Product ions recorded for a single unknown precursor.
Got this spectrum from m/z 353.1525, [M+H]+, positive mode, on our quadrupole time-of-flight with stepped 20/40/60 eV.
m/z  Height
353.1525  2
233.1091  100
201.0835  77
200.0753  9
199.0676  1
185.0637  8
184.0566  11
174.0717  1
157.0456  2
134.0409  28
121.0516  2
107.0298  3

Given [M+H]+, one obtains M = 353.1525 - 1.0073 = 352.1452 Da.
Elemental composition C18H17FN6O (+1.2 ppm, RDBE 13), picked from 69 formulas within 10 ppm.
Interpretation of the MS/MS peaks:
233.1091 C13H14FN2O+, loss of C5H4N4
201.0835 C12H10FN2+, loss of C6H8N4O
200.0753 C12H9FN2+, loss of C6H9N4O
185.0637 C12H8FN+, loss of C6H10N5O
184.0566 C12H7FN+, loss of C6H11N5O
134.0409 C8H5FN+, loss of C10H13N5O
Cleaved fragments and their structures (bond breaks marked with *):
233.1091 *C1CC(OC)CN1Cc1cc(F)ccc1C#N
201.0835 *C1CC(*)N(Cc2cc(F)ccc2C#N)C1
200.0753 *C1CC(*)N(Cc2cc(F)ccc2C#N)C1
134.0409 *Cc1cc(F)ccc1C#N
This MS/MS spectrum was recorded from COC1CC(c2nnc3cnccn23)N(Cc2cc(F)ccc2C#N)C1, which has the formula C18H17FN6O.
